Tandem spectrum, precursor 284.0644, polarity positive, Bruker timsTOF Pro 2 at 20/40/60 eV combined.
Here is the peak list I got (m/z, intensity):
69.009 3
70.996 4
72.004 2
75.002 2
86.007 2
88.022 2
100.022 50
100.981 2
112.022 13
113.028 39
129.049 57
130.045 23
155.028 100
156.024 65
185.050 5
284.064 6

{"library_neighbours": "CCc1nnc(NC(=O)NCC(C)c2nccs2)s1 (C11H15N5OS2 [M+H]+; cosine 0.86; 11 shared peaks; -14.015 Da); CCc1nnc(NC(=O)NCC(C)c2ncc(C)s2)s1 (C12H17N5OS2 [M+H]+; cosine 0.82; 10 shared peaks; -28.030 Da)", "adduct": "[M+H]+", "candidate_formulas": "C10H13N5OS2 (+3.4 ppm), C9H15ClFN3O2S (+4.8 ppm), C15H7F2N3O (+5.0 ppm), C18H6FN3 (+9.0 ppm); 36 CHNOPSFCl formulas within 10 ppm", "formula": "C10H13N5OS2", "groups": "urea; thiazole", "smiles": "CCc1nnc(NC(=O)NCc2cnc(C)s2)s1"}
